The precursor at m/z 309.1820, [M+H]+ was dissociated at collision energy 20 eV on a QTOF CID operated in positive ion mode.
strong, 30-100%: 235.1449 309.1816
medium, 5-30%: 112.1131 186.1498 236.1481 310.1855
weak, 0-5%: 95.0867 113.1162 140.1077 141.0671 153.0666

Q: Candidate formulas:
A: C14H29O5P (-1.7 ppm), C16H24N2O4 (+3.6 ppm), C12H26FN4O2P (-9.8 ppm); 24 CHNOPSFCl formulas within 10 ppm
Q: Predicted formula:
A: C16H24N2O4
Q: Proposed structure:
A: C(C(=O)N1CCC(C(=O)OCC)(C(C)C)C1)c1cc(C)on1
Q: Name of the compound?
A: ethyl 1-[2-(5-methyl-1,2-oxazol-3-yl)acetyl]-3-(propan-2-yl)pyrrolidine-3-carboxylate
